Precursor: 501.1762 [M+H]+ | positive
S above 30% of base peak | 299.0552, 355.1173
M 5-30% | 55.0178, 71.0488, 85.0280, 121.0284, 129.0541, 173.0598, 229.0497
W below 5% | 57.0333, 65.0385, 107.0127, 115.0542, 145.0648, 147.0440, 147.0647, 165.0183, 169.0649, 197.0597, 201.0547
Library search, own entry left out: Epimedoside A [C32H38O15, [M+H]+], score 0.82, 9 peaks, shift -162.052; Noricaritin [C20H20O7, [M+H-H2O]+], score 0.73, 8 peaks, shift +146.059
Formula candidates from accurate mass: C20H33Cl2F2N4O2P (+0.6 ppm), C26H28O10 (+1.4 ppm), C24H31Cl2F5O (+3.4 ppm); 209 CHNOPSFCl formulas within 5 ppm
Molecular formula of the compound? C26H28O10
What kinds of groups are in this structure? phenol; alcohol; glycoside; benzene ring; prenyl
Identified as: Baohuoside II
Write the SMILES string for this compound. CC(C)=CCc1c(O)cc(O)c2c(=O)c(OC3OC(C)C(O)C(O)C3O)c(-c3ccc(O)cc3)oc12
Which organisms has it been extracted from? Epimedium sagittatum, Epimedium wushanense, Epimedium pubescens, Epimedium grandiflorum and 3 more
Instrument: Orbitrap ID-X, MSn scans merged into one pseudo-MS2
CE: merged NCE 15/20/40/60
